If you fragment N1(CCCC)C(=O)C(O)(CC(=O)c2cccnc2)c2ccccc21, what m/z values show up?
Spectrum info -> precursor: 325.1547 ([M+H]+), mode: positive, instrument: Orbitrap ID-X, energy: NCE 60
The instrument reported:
{"peaks": [[78.034,297],[80.049,191],[96.044,71],[106.028,364],[122.060,999],[172.039,69],[223.087,22]]}
